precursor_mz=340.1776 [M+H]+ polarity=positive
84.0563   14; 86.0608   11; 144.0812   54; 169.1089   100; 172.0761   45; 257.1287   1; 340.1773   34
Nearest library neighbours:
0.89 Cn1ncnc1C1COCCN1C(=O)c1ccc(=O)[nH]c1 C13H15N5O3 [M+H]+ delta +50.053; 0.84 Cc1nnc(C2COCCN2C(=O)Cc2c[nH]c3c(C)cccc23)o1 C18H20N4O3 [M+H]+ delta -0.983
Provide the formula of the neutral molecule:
C18H21N5O2
Which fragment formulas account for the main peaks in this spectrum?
172.0761 C11H10NO+; 169.1089 C7H13N4O+; 144.0812 C10H10N+; 86.0608 C4H8NO+; 84.0563 C3H6N3+
Product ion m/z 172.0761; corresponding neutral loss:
C7H12N4O
Output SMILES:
Cc1cccc2[nH]cc(CC(=O)N3CCOCC3c3ncnn3C)c12
Which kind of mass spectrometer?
Bruker timsTOF Pro 2
Collision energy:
20 eV
CCS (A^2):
175.1
